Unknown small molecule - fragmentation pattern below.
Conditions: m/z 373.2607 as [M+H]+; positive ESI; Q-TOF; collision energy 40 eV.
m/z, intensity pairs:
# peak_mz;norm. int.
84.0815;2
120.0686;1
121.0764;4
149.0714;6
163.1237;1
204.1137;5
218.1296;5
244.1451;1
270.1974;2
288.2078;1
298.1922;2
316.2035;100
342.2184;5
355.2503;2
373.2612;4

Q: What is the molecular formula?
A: C21H32N4O2
Q: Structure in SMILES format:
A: CN1CCN(c2cc(C(=O)N3CC(C)(C)OC4(CCCC4)C3)ccn2)CC1
Q: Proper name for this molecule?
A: 7,7-dimethyl-9-[2-(4-methylpiperazin-1-yl)pyridine-4-carbonyl]-6-oxa-9-azaspiro[4.5]decane
